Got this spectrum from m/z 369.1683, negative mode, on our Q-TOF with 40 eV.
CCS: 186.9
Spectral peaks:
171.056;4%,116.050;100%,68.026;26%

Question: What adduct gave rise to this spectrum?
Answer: [M+HCOO]-
Question: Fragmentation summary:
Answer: 171.056 C10H7N2O-; 116.050 C8H6N-; 68.026 C2H2N3-
Question: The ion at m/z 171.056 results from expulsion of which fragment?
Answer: C8H14N4O2
Question: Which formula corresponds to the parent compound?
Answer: C17H20N6O
Question: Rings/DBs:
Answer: 11
Question: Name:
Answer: N-[2-(3-cyanophenyl)ethyl]-3-(1H-1,2,4-triazol-1-yl)piperidine-1-carboxamide
Question: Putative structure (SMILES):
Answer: N#Cc1cccc(CCNC(=O)N2CCCC(n3cncn3)C2)c1
